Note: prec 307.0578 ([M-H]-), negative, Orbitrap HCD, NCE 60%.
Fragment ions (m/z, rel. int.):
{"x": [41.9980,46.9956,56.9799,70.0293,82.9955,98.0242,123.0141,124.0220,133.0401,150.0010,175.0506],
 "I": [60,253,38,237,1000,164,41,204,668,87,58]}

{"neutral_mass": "308.0653", "precursor_ion": "C14H15N2O2S2-", "fragments": "133.0401 C7H5N2O-; 82.9955 C4H3S-; 46.9956 CH3S-", "formula": "C14H16N2O2S2", "smiles": "CSc1ncccc1C(=O)NCC(C)(O)c1cccs1"}
